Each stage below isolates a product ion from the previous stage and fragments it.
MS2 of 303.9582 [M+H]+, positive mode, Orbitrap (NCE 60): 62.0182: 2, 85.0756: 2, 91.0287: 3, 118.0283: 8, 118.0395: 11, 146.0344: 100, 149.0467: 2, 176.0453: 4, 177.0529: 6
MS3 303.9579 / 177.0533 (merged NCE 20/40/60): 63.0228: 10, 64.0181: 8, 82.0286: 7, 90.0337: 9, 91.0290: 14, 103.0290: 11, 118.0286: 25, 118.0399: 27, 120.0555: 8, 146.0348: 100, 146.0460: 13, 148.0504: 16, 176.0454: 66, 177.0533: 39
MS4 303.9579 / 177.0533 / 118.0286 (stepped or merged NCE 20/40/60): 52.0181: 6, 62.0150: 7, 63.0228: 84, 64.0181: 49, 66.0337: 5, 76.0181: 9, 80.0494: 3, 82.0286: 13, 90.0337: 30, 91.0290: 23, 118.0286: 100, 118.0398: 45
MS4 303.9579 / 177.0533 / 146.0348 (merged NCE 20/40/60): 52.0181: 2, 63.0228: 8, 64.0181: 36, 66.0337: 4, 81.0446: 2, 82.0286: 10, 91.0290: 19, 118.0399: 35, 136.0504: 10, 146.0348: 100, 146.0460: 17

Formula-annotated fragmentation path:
C8H7IN3O2+, minus I gives C8H7N3O2+, minus CH3O gives C7H4N3O+
- Which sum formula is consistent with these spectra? C8H6IN3O2
- Annotation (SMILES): COC(=O)c1cnc2n[nH]c(I)c2c1
- Assigned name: METHYL 3-IODO-1H-PYRAZOLO[3,4-B]PYRIDINE-5-CARBOXYLATE
